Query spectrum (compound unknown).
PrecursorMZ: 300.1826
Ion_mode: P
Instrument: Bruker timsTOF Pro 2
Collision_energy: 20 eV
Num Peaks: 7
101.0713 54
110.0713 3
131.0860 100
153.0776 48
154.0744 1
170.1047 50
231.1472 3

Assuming [M+H]+, subtracting the adduct gives 300.1826 - 1.0073 = 299.1753 Da for the neutral.
Even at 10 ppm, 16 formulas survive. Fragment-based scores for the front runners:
C8H23ClFN9 +1.4 ppm, 79%
C13H22FN5O2 -1.4 ppm, 99%
C16H21N5O +2.4 ppm, 100%
C14H26N3O2P -3.1 ppm, 99%
C13H25N5OS -8.9 ppm, 99%
Fragment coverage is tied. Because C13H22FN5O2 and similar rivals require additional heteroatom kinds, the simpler C16H21N5O is chosen (+2.4 ppm; RDBE 9).
Formulas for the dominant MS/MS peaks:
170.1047 C6H12N5O+, loss of C10H10
153.0776 C6H9N4O+, loss of C10H13N
131.0860 C10H11+, loss of C6H11N5O
101.0713 C4H9N2O+, loss of C12H13N3
Fragment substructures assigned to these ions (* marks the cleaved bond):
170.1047 *NC(=O)NCCCn1cncn1
153.0776 *C(=O)NCCCn1cncn1
131.0860 *C1CCCc2ccccc21
101.0713 *CCCNC(=O)N*
With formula C16H21N5O, the structure that explains the spectrum is O=C(NCCCn1cncn1)NC1CCCc2ccccc21.
